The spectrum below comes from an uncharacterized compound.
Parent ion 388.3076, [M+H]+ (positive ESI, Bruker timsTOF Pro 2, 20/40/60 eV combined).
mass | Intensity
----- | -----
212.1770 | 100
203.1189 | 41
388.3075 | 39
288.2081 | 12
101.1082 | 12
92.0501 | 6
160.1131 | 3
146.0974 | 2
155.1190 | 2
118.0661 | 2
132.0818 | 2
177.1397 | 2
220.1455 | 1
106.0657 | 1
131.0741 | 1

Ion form [M+H]+; neutral M computed as 388.3076 - 1.0073 = 387.3003.
Got 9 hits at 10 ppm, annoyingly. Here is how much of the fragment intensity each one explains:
C22H37N5O +1.3 ppm, 100%
C19H38FN5O2 -1.6 ppm, 61%
C20H42N3O2P -2.9 ppm, 61%
C21H42ClN3O -3.4 ppm, 61%
Top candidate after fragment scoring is C22H37N5O at +1.3 ppm with RDBE 7.
Identify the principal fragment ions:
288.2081 C17H26N3O+, loss of C5H12N2
212.1770 C11H22N3O+, loss of C11H16N2
203.1189 C12H15N2O+, loss of C10H23N3
101.1082 C5H13N2+, loss of C17H25N3O
92.0501 C6H6N+, loss of C16H32N4O
Fragment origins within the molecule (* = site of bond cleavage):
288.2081 *C(CNC(=O)N1CCC(Cc2cccnc2)CC1)C(C)C
212.1770 *C(=O)NCC(C(C)C)N1CCN(C)CC1
203.1189 *C(=O)N1CCC(Cc2cccnc2)CC1
101.1082 *N1CCN(C)CC1
Assigned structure CC(C)C(CNC(=O)N1CCC(Cc2cccnc2)CC1)N1CCN(C)CC1; molecular formula C22H37N5O.
